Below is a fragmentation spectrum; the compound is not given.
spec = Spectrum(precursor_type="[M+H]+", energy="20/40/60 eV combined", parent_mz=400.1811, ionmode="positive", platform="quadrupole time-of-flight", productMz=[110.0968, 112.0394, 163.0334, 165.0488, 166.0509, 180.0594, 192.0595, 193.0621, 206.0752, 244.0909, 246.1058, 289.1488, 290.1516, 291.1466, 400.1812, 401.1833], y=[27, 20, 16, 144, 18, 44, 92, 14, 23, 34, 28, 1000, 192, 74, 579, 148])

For [M+H]+ the neutral molecule weighs 400.1811 - 1.0073 = 399.1738.
Of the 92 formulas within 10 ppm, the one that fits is C20H25N5O2S (+2.3 ppm, RDBE 11).
Observed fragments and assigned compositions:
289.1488 C15H21N4S+, loss of C5H5NO2
244.0909 C13H14N3S+, loss of C7H12N2O2
192.0595 C9H10N3S+, loss of C11H16N2O2
180.0594 C8H10N3S+, loss of C12H16N2O2
165.0488 C8H9N2S+, loss of C12H17N3O2
Verdict: CCc1cc2c(N3CC4CN(C(=O)C5CCNC5=O)CC4(C)C3)ncnc2s1 (formula C20H25N5O2S).
